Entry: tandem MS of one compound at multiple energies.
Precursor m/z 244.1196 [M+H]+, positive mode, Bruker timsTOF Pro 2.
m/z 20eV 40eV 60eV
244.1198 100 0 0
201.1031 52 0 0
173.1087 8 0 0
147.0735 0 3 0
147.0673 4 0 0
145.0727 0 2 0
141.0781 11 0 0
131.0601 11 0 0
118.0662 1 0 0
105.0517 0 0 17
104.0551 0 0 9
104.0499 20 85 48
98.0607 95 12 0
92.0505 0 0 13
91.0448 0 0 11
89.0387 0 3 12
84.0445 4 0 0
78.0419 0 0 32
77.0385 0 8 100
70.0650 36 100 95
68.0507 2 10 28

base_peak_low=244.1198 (C12H14N5O+); base_peak_high=77.0385 (C6H5+)
Fragments: 98.0607 C5H8NO+; 77.0385 C6H5+; 70.0650 C4H8N+; 68.0507 C4H6N+
Formula: C12H13N5O
Smiles: O=C(Cn1nnc(-c2ccccc2)n1)NC1CC1
